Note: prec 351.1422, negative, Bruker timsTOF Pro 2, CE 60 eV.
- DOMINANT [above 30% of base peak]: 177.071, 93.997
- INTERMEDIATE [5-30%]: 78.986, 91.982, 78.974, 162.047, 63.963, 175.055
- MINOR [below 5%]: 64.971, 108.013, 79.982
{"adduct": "[M-H]-", "candidate_formulas": "C14H28N2O4S2 (+1.2 ppm), C20H18F2N4 (-1.4 ppm), C16H29ClO4S (+5.6 ppm), C10H21F5N6S (+7.4 ppm), C17H21F5O2 (+9.4 ppm); 63 CHNOPSFCl formulas within 10 ppm", "formula": "C14H28N2O4S2", "precursor_ion": "C14H27N2O4S2-", "smiles": "CS(=O)(=O)NC1CCCN(S(=O)(=O)CCC2CCCCC2)C1"}
